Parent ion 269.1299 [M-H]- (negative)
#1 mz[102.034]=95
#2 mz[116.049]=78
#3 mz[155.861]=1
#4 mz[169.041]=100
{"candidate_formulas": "C16H18N2O2 (+1.3 ppm), C11H18F4N2O (+6.1 ppm), C8H23ClN6S (-8.0 ppm), C12H24ClFO3 (-9.7 ppm); 20 CHNOPSFCl formulas within 10 ppm", "formula": "C16H18N2O2", "fragments": "116.049 C8H6N-; 102.034 C7H4N-", "smiles": "N#Cc1cccc(C2(NC(=O)CC3(O)CCC3)CC2)c1", "instrument": "Bruker timsTOF Pro 2", "collision_energy": "40 eV", "ccs": "188.1"}
